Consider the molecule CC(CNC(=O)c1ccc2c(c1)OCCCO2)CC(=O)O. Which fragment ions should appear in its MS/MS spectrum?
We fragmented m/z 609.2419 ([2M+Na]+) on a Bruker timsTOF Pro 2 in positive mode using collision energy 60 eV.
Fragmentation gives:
# Intense (30-100%)
316.116 [C15H19NNaO5+] 105.070 [C8H9+]
# Moderate (5-30%)
193.109 194.111 149.022 [C6H6NaO3+] 139.019 [C10H3O+]
CCS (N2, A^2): 242.2
